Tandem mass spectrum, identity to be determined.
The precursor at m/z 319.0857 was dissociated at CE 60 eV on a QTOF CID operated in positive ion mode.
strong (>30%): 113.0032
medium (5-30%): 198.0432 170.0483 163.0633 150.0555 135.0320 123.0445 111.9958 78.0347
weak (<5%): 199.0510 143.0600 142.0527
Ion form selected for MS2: [M+H]+. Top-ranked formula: C16H15ClN2O3. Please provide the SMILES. COc1ccc2c(c1)N(C(=O)c1ccncc1Cl)CC(C)O2.
